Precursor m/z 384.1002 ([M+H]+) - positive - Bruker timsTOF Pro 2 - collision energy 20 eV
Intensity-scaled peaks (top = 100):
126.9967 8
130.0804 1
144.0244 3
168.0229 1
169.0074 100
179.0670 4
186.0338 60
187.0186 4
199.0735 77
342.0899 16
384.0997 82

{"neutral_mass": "383.0915", "precursor_ion": "C17H17F3N3O2S+", "fragments": "342.0899 C15H15F3N3OS+, 199.0735 C11H10F3+, 169.0074 C6H5N2O2S+", "neutral_losses": "C2H2O (ketene) to 342.0899", "formula": "C17H16F3N3O2S", "rdbe": "10", "groups": "amide; benzene ring; thiazole; trifluoromethyl", "smiles": "N(C(C)=O)c1nc(C(=O)NC2CC(c3ccc(C(F)(F)F)cc3)C2)cs1", "name": "2-acetamido-N-[(1r,3r)-3-[4-(trifluoromethyl)phenyl]cyclobutyl]-1,3-thiazole-4-carboxamide"}
